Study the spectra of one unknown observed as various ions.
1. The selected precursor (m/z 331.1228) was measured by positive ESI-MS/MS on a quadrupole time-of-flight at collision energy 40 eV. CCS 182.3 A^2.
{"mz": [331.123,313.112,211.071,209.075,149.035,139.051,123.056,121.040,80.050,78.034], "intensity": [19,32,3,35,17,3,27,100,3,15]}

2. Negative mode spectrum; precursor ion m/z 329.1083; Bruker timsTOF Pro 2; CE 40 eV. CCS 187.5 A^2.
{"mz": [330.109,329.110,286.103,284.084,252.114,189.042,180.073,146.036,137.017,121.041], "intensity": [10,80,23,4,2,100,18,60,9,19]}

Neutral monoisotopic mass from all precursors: 330.1155 from 331.1228 as [M+H]+, 330.1156 from 329.1083 as [M-H]-.
{"formula": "C16H18N4O2S", "fragments": "from the [M+H]+ precursor, 313.112 C16H17N4OS+; 209.075 C10H13N2OS+; 149.035 C7H5N2O2+; 123.056 C6H7N2O+; 121.040 C6H5N2O+", "smiles": "C(N)(=O)c1ccc(C(=O)Nc2nc3c(s2)CCCCCC3)nc1"}
